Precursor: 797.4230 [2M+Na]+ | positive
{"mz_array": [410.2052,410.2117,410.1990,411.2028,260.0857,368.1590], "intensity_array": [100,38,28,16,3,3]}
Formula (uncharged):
C21H29N3O4
Molecular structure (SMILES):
CCOc1ccc(CNC(=O)C2CCOC2c2ccnn2C(C)C)cc1OC
Instrument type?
Bruker timsTOF Pro 2
Which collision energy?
40 eV
Collision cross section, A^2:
276.2
